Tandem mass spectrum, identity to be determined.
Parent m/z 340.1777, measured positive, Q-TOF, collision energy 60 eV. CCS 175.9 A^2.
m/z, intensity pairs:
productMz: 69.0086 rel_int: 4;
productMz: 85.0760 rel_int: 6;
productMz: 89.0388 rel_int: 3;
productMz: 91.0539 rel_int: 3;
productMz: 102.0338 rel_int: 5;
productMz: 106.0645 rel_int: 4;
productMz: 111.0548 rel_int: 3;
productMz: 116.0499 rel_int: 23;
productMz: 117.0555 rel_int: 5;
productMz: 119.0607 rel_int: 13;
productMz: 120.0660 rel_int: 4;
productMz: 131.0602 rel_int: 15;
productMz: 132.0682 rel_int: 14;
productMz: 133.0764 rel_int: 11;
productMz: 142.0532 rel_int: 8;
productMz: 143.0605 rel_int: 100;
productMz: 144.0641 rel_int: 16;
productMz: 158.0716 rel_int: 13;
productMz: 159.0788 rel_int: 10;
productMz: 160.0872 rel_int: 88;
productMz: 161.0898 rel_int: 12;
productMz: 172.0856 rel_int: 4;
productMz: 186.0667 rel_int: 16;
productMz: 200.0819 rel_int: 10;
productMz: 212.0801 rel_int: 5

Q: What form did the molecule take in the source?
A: [M+H]+
Q: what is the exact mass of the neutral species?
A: 339.1695
Q: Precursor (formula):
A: C18H22N5O2+
Q: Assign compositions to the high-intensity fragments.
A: 186.0667 C10H8N3O+, 160.0872 C9H10N3+, 143.0605 C9H7N2+, 131.0602 C8H7N2+, 116.0499 C8H6N+
Q: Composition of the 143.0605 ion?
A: C9H7N2+
Q: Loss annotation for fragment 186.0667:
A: C8H14N2O
Q: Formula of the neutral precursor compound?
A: C18H21N5O2
Q: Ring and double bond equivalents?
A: 11
Q: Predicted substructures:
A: amide, benzene ring, imidazole
Q: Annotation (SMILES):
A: CCCc1noc(CCCC(=O)Nc2cccc(-c3ncc[nH]3)c2)n1
